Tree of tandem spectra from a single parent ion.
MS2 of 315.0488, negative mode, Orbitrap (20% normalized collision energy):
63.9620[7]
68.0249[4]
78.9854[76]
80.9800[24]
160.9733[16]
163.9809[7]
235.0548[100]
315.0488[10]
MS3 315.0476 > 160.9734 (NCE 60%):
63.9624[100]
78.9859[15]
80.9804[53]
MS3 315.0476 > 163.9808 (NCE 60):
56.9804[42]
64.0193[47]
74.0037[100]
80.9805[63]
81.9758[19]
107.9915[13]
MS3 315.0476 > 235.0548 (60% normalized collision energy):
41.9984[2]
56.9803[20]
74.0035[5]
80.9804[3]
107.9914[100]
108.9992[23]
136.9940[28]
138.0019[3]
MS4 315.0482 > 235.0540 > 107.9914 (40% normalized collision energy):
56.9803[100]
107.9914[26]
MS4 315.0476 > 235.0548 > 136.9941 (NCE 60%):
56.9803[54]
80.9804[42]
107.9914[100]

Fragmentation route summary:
C12H15N2O4S2- -(C7H10N2O2)-> C5H5O2S2-
C12H15N2O4S2- -(C5H13NO2S)-> C7H2NO2S-
C12H15N2O4S2- -(CH4O2S)-> C11H11N2O2S- -(C6H9NO2)-> C5H2NS-
C12H15N2O4S2- -(CH4O2S)-> C11H11N2O2S- -(C5H8NO)-> C6H3NOS-
Precursor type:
[M-H]-
Elemental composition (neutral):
C12H16N2O4S2
Any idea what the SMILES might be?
CS(=O)(=O)c1cc(C(=O)NCC(=O)N2CCCC2)cs1
So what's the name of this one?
5-methanesulfonyl-N-[2-oxo-2-(pyrrolidin-1-yl)ethyl]thiophene-3-carboxamide
